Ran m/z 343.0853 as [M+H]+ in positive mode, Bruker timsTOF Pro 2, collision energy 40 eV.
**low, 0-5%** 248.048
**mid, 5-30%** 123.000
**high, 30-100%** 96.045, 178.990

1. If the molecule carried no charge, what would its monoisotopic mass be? 342.0771
2. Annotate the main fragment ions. 178.990 C9H4ClO2+; 123.000 C7H4Cl+; 96.045 C5H6NO+
3. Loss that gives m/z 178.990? C9H12N2O
4. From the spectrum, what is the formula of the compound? C18H15ClN2O3
5. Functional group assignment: amide, benzene ring, pyridine, pyrrolidine, furan, aryl chloride
6. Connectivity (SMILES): O=C(c1cc2cc(Cl)ccc2o1)N1CCC(Oc2cccnc2)C1
